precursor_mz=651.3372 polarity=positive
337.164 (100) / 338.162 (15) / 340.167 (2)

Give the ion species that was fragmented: [2M+Na]+
What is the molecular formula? C17H22N4O2
Key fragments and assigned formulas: 337.164 C17H22N4NaO2+
From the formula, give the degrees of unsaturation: 9
MS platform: Bruker timsTOF Pro 2
Which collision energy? 20 eV
CCS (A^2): 245.9
